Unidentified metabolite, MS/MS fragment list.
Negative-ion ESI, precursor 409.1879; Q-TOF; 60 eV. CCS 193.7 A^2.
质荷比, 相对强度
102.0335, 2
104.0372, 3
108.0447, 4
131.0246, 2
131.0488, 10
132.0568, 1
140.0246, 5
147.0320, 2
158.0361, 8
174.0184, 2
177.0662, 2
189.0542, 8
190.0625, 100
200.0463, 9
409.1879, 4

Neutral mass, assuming [M-H]-: 409.1879 + 1.0073 = 410.1952 Da.
The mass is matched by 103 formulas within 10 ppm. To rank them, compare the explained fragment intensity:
C22H26N4O4 -0.6 ppm, 100%
C17H27ClN8O2 +1.5 ppm, 100%
C16H27N8O3P +2.0 ppm, 100%
C15H26N10O2S -2.2 ppm, 100%
C15H23FN10O3 +3.2 ppm, 100%
Tie-break: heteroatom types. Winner C22H26N4O4 (-0.6 ppm, RDBE 12); runner-up C17H27ClN8O2 needs more element kinds.
Fragment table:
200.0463 C10H6N3O2-, loss of C12H19NO2
190.0625 C9H8N3O2-, loss of C13H17NO2
158.0361 C8H4N3O-, loss of C14H21NO3
140.0246 C8H2N3-, loss of C14H23NO4
For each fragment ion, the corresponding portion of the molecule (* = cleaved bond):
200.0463 *CC(=O)Nc1ccc2[nH]nc(C(*)=O)c2c1
190.0625 *Nc1ccc2[nH]nc(C(=O)OC)c2c1
Solution: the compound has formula C22H26N4O4 and SMILES COC(=O)c1n[nH]c2ccc(NC(=O)CNC(=O)C34CC5CC(CC(C5)C3)C4)cc12.
